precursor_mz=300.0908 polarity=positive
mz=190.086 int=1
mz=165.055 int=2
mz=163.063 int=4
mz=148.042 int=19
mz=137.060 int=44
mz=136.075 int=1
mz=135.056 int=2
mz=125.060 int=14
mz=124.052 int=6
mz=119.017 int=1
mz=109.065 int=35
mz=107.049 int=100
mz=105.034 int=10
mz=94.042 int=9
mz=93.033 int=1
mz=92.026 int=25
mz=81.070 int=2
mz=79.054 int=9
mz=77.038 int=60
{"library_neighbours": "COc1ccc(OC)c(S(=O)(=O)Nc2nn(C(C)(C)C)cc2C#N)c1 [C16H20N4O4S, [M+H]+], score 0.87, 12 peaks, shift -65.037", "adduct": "[M+H]+", "neutral_mass": "299.0827", "candidate_formulas": "C12H15FN3O3P (+0.1 ppm), C13H17NO5S (+2.6 ppm), C13H18ClN3OS (-8.0 ppm); 36 CHNOPSFCl formulas within 10 ppm", "formula": "C13H17NO5S", "precursor_ion": "C13H18NO5S+", "name": "N-(1,1-dioxo-1lambda6-thiolan-3-yl)-2-(3-methoxyphenoxy)acetamide", "smiles": "C1(NC(=O)COc2cccc(OC)c2)CCS(=O)(=O)C1", "instrument": "Bruker timsTOF Pro 2", "collision_energy": "40 eV", "ccs": "169.9"}
